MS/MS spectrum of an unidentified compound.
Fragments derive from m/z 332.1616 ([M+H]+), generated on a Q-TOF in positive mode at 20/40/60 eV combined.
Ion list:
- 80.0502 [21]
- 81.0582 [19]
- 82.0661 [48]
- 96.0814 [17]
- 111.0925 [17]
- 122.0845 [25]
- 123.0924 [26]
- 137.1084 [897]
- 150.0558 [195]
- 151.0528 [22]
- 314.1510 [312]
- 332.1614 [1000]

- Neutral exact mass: 331.1532
- Based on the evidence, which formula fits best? C17H21N3O4
- RDB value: 9
- What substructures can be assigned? carboxylic acid; amide; methoxy; benzene ring; pyrazole
- Elucidated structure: COc1cc(NC(=O)C(C)c2c(C)nn(C)c2C)ccc1C(=O)O
